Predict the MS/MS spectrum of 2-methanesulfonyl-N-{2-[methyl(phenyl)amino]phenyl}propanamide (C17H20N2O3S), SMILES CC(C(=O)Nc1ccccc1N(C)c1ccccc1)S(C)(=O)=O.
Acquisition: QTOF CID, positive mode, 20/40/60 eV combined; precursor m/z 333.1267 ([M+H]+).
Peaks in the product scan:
mz=106.0661 int=0.060
mz=182.0858 int=0.187
mz=183.0923 int=0.154
mz=197.1081 int=0.232
mz=198.1158 int=0.369
mz=235.1237 int=0.184
mz=236.1310 int=0.136
mz=254.1423 int=0.211
mz=333.1273 int=1.000
